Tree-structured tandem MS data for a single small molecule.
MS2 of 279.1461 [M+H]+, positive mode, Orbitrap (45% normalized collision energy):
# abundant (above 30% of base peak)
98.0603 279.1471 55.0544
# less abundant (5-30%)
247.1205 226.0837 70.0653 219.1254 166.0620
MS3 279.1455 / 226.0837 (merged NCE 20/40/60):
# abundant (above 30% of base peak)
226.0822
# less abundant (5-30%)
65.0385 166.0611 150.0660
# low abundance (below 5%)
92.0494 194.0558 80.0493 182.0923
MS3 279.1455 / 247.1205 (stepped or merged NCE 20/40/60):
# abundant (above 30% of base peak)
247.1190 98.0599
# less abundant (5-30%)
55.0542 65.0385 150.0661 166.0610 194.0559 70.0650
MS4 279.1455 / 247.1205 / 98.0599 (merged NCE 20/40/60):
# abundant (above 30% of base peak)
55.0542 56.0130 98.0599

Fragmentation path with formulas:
C13H19N4O3+, minus CH9O2 gives C12H10N4O+
C13H19N4O3+, minus CH4O gives C12H15N4O2+, minus C7H7N3O gives C5H8NO+
Q: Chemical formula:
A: C13H18N4O3
Q: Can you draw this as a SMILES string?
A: COC(=O)C1CCc2nnc(C(=O)N3CCCC3)n2C1
